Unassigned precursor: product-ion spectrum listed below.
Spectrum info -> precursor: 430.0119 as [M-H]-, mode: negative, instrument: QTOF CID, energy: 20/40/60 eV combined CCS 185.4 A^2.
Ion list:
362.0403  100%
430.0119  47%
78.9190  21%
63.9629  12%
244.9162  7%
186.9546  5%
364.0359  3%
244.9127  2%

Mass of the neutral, [M-H]- basis: 430.0119 + 1.0073 = 431.0192 Da
Elemental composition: C17H19BrFNO4S, -2.4 ppm, RDBE 8.
Fragment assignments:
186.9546 C7H5BrF-, loss of C10H13NO4S
78.9190 Br-, loss of C17H18FNO4S; bromide
63.9629 O2S-, loss of C17H18BrFNO2
Candidate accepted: COc1ccc(OC)c(C(C)NS(=O)(=O)Cc2ccc(Br)cc2F)c1, C17H19BrFNO4S.
